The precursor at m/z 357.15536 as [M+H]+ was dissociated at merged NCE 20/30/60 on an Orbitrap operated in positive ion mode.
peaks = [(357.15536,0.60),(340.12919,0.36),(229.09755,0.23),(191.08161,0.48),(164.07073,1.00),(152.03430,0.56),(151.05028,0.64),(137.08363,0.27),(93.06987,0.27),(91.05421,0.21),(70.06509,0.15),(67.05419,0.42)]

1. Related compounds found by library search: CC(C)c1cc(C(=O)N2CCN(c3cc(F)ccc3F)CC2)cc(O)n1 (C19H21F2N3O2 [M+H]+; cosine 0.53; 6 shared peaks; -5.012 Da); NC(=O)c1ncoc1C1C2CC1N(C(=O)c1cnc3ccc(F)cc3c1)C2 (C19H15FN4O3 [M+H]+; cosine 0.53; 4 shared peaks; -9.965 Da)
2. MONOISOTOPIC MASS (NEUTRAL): 356.1485
3. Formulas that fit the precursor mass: C15H24ClF3N2O2 (+0.7 ppm), C18H20N4O4 (-1.0 ppm), C13H29ClN4OS2 (+2.7 ppm), C12H26Cl2N6O2 (-3.8 ppm), C9H19F3N10S (+3.9 ppm); 35 CHNOPSFCl formulas within 5 ppm
4. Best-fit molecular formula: C18H20N4O4
5. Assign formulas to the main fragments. 340.12919 C18H18N3O4+, 191.08161 C10H11N2O2+, 164.07073 C9H10NO2+, 151.05028 C7H7N2O2+, 67.05419 C5H7+
6. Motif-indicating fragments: 70.06509 = pyrrolinium (proline/pyrrolidine immonium)
7. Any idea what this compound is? 5-{2-[2-hydroxy-6-(propan-2-yl)pyridine-4-carbonyl]-2-azabicyclo[2.1.1]hexan-5-yl}-1,3-oxazole-4-carboxamide
8. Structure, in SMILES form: c1c(C(=O)N2CC3CC2C3c2ocnc2C(N)=O)cc(=O)[nH]c1C(C)C
